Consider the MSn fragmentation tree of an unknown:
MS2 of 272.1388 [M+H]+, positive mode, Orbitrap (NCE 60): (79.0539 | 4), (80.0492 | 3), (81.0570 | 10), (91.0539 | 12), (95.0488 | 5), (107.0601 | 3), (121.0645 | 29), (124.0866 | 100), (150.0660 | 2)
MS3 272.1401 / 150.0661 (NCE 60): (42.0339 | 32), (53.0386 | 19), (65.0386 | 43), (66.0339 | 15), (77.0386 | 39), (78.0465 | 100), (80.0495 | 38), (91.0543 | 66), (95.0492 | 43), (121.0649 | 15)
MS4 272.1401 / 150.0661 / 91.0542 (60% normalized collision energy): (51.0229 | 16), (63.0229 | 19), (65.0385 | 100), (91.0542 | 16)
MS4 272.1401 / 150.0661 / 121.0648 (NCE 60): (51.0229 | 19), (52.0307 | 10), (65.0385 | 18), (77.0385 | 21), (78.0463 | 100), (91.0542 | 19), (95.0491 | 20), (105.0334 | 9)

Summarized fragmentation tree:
C15H18N3O2+, minus C8H10O gives C7H8N3O+, minus HN3O gives C7H7+
Assigned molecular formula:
C15H17N3O2
Name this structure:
N-(5,6-dimethylpyridazin-3-yl)-2-(3-methoxyphenyl)acetamide
Assigned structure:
O(C)c1cccc(CC(=O)Nc2cc(C)c(C)nn2)c1
